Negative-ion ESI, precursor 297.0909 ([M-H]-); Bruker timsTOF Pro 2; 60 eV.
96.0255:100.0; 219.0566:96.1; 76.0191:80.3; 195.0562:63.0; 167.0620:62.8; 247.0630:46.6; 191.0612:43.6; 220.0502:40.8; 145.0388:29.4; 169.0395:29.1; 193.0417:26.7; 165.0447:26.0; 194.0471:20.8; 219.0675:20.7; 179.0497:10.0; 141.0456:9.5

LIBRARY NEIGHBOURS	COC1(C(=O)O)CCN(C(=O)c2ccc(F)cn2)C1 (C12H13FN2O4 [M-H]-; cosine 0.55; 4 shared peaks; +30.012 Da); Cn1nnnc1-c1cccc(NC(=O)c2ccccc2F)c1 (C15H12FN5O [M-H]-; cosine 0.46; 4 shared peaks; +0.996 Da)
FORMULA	C14H11FN6O
FRAGMENTS	195.0562 C12H7N2O-; 96.0255 C5H3FN-; 76.0191 C5H2N-
SMILES	O=C(Nc1ccc(Cc2nnn[nH]2)cc1)c1ccncc1F
NAME	3-fluoro-N-{4-[(1H-1,2,3,4-tetrazol-5-yl)methyl]phenyl}pyridine-4-carboxamide
